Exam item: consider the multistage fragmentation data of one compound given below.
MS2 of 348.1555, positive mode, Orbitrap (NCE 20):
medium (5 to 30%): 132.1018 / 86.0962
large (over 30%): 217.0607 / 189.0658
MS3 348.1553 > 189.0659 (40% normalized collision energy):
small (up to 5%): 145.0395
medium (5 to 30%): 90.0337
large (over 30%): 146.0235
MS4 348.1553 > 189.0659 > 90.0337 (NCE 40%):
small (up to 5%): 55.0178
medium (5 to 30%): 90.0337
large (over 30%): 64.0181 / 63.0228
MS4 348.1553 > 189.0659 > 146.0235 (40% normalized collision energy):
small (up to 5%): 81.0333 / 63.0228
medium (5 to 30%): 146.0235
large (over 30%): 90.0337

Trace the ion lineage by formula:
C17H22N3O5+ -(C7H13NO3)-> C10H9N2O2+ -(C2H5N)-> C8H4NO2+
Q: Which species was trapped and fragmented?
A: [M+H]+
Q: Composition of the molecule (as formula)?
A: C17H21N3O5
Q: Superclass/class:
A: Organic acids and derivatives > Carboxylic acids and derivatives
Q: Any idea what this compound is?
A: EiM07-17663
Q: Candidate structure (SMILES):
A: CCC(C)C(NC(=O)C(C)n1c(=O)[nH]c2ccccc2c1=O)C(=O)O
